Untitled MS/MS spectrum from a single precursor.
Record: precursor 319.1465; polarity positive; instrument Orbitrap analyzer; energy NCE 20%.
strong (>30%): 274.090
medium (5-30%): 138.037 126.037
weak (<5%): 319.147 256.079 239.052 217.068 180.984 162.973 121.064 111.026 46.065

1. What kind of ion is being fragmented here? [M+H]+
2. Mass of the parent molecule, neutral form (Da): 318.1402
3. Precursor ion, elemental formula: C17H23N2O2S+
4. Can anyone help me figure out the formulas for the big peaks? 274.090 C15H16NO2S+; 138.037 C7H8NS+; 126.037 C6H8NS+; 121.064 C8H9O+
5. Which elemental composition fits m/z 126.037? C6H8NS+
6. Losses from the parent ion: C2H7N (dimethylamine or ethylamine) to 274.090
7. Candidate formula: C17H22N2O2S
8. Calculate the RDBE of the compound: 8
9. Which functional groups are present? amide; tertiary amine; benzene ring; thiophene
10. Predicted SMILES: Cc1ccccc1OCC(=O)NCC(c1cccs1)N(C)C
